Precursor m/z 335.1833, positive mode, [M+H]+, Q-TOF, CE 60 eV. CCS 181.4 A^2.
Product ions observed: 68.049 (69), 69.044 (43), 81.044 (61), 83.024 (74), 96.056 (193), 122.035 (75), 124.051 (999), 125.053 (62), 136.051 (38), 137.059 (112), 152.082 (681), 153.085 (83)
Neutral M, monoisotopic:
334.1753
Formula, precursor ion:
C15H23N6O3+
What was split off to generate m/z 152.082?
C8H13N3O2
Molecular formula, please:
C15H22N6O3
What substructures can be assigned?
methoxy, urea, pyrrolidine, pyrazole
Output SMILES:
CCc1cc(NC(=O)N2CC(OC)CC2c2nc(C)no2)n(C)n1
